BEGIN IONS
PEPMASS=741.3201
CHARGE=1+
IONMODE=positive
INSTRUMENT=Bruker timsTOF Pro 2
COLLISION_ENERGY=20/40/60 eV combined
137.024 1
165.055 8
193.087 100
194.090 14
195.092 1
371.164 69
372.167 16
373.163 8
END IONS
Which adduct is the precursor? [2M+H]+. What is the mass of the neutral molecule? 370.1562. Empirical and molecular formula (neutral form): C17H26N2O5S. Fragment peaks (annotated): 193.087 C11H13O3+, 165.055 C9H9O3+. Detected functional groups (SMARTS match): amide, sulfonamide, benzene ring, piperidine. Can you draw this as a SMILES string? CCOc1ccc(OCC)c(C(=O)N2CCC(NS(C)(=O)=O)CC2)c1.
